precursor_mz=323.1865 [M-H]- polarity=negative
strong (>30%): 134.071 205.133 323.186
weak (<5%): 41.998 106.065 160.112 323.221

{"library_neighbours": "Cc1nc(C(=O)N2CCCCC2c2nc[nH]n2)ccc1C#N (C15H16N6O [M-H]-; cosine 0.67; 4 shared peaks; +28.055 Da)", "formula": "C19H24N4O", "fragments": "205.133 C12H17N2O-, 134.071 C7H8N3-, 106.065 C7H8N-", "groups": "amide; aniline nitrogen; benzene ring; pyridine", "smiles": "CCC(Nc1ccc(C)cc1C)C(=O)NN=Cc1cccc(C)n1", "name": "2-(2,4-dimethylanilino)-N'-[(6-methyl-2-pyridinyl)methylene]butanohydrazide", "instrument": "Orbitrap ID-X", "collision_energy": "NCE 20"}
